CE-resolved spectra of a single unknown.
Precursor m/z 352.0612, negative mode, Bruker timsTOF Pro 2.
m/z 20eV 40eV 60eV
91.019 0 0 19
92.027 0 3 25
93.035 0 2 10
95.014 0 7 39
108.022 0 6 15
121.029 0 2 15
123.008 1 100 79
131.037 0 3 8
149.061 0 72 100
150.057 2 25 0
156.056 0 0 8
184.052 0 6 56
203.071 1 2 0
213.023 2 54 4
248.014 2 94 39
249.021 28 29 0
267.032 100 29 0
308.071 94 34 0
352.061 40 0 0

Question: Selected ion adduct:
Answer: [M-H]-
Question: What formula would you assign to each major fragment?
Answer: 308.071 C13H14N3O4S-, 248.014 C10H6N3O3S-, 213.023 C9H9O4S-, 149.061 C9H9O2-, 121.029 C7H5O2-, 108.022 C4H2N3O-, 93.035 C6H5O-, 92.027 C4H2N3-
Question: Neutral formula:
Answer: C14H15N3O6S
Question: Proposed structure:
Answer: Cn1ncc(NS(=O)(=O)c2cccc3c2OCCCO3)c1C(=O)O
Question: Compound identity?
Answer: 4-(3,4-dihydro-2H-1,5-benzodioxepine-6-sulfonamido)-1-methyl-1H-pyrazole-5-carboxylic acid
